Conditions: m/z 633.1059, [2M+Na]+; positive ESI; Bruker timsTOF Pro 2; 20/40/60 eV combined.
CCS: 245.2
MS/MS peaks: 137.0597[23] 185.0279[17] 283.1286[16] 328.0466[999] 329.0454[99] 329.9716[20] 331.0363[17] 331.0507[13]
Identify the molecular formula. C11H15NO7S
Which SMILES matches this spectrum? COc1ccc(S(=O)(=O)NC(CO)C(=O)O)cc1OC
Name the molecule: 2-(3,4-dimethoxybenzenesulfonamido)-3-hydroxypropanoic acid
